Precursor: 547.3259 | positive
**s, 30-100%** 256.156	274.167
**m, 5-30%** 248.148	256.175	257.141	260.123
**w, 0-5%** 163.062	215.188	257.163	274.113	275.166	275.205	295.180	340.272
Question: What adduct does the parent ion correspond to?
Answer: [2M+H]+
Question: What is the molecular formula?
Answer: C14H19N5O
Question: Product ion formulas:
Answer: 274.167 C14H20N5O+, 257.141 C14H17N4O+, 256.156 C14H18N5+, 248.148 C12H18N5O+, 163.062 C7H7N4O+
Question: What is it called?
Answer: 1-(1-{imidazo[1,2-a]pyrimidine-2-carbonyl}-3-methylpiperidin-2-yl)methanamine
Question: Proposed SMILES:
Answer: c1cnc2nc(C(=O)N3CCCC(C)C3CN)cn2c1
Question: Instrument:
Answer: Bruker timsTOF Pro 2
Question: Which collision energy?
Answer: 40 eV
Question: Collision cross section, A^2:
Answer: 226.0
